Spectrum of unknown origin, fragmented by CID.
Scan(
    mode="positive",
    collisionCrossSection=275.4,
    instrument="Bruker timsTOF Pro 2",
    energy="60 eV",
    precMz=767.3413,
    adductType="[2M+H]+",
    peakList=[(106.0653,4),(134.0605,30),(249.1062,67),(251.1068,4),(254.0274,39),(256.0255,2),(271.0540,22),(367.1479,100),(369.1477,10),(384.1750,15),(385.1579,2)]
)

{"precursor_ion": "C42H51N6O4S2+", "formula": "C21H25N3O2S", "rdbe": "11", "groups": "amide; thioether; benzene ring; pyridine; long alkyl chain", "name": "4-({[3-(azocane-1-carbonyl)pyridin-2-yl]sulfanyl}methyl)benzamide", "smiles": "NC(=O)c1ccc(CSc2ncccc2C(=O)N2CCCCCCC2)cc1"}
